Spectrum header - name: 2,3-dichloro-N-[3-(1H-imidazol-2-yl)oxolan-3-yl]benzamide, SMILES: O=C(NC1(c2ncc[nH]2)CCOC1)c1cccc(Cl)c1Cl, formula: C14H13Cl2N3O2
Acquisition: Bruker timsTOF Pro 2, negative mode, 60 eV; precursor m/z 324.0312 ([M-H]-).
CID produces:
large (over 30%):
107.0617 [C6H7N2-]
medium (5 to 30%):
105.0456 [C6H5N2-] / 106.0529 [C6H6N2-]
small (up to 5%):
135.0568 [C7H7N2O-]
CCS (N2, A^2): 169.7
